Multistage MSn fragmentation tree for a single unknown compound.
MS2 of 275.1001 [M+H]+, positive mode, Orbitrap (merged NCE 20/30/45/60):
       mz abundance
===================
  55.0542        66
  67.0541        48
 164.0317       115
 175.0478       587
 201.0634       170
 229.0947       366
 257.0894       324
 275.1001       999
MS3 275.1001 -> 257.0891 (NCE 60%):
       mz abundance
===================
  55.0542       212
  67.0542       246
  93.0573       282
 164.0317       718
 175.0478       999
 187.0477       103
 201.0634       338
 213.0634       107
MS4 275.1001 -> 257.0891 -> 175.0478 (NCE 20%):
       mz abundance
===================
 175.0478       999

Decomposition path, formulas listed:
C12H14F3N2O2+ -(H2O)-> C12H12F3N2O+ -(C5H6O)-> C7H6F3N2+
formula	C12H13F3N2O2
smiles	O=C(O)C1CCN(c2ccc(C(F)(F)F)cn2)CC1
